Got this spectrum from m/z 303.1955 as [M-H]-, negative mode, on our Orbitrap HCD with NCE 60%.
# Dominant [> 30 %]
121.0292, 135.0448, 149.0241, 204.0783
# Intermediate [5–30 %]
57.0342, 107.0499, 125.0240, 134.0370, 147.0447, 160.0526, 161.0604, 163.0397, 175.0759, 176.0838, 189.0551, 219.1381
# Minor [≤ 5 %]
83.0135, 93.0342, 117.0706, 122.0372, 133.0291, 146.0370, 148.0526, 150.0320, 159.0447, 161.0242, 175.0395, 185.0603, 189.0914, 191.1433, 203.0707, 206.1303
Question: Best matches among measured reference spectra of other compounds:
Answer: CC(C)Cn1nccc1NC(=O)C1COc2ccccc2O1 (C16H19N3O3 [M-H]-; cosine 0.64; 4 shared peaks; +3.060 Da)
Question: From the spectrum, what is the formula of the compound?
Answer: C19H28O3
Question: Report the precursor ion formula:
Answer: C19H27O3-
Question: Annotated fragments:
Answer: 149.0241 C8H5O3-, 135.0448 C8H7O2-, 121.0292 C7H5O2-
Question: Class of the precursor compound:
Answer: Prenol lipids / Quinone and hydroquinone lipids
Question: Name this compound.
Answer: Flavoglaucin
Question: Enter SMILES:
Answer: CC(C)=CCc1cc(O)c(CCCCCCC)c(C=O)c1O
